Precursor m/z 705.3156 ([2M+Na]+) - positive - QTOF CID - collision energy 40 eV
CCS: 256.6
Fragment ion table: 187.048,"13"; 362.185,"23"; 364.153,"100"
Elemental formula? C20H23NO4
